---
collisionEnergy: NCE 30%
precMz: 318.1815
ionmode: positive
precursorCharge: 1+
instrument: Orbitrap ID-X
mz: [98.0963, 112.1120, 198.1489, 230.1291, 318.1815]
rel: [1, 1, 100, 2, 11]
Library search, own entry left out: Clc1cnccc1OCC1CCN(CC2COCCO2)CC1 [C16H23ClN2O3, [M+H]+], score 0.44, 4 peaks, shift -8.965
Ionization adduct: [M+H]+
Neutral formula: C17H23N3O3
Fragmentation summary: 198.1489 C11H20NO2+
Putative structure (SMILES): N#Cc1ccnc(OCC2CCN(CC3COCCO3)CC2)c1
